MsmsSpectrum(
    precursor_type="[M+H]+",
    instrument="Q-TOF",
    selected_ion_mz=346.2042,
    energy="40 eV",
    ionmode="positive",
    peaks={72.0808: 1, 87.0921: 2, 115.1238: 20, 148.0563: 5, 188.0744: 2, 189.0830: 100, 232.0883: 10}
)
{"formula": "C18H24FN5O", "name": "N-[(4-fluorophenyl)(1-methyl-1H-imidazol-2-yl)methyl]-4-methyl-1,4-diazepane-1-carboxamide", "smiles": "CN1CCCN(C(=O)NC(c2ccc(F)cc2)c2nccn2C)CC1"}
